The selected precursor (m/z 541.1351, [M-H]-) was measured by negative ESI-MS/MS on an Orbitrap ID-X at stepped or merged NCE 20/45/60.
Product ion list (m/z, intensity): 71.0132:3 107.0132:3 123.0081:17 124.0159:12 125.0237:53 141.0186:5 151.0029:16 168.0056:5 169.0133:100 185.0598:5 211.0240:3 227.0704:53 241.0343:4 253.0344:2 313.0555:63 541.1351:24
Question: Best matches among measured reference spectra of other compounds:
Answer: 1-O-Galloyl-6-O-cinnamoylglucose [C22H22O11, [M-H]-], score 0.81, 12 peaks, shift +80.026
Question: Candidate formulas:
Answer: C27H26O12 (-0.1 ppm), C34H20F2N2O3 (-3.4 ppm), C19H27ClN10O3S2 (+4.8 ppm); 331 CHNOPSFCl formulas within 5 ppm
Question: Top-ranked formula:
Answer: C27H26O12
Question: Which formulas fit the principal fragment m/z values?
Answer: 313.0555 C13H13O9-, 227.0704 C14H11O3-, 169.0133 C7H5O5-, 168.0056 C7H4O5-, 151.0029 C7H3O4-, 125.0237 C6H5O3-, 124.0159 C6H4O3-, 123.0081 C6H3O3-
Question: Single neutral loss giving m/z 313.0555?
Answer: C14H12O3
Question: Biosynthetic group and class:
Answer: Shikimates and Phenylpropanoids / Stilbenoids / Monomeric stilbenes
Question: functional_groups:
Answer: ester; phenol; alcohol; glycoside; benzene ring
Question: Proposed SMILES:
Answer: O=C(OCC1OC(Oc2ccc(C=Cc3cc(O)cc(O)c3)cc2)C(O)C(O)C1O)c1cc(O)c(O)c(O)c1
Question: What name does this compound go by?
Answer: Resveratrol 4'-(6-galloylglucoside)
Question: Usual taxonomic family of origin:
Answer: Polygonaceae
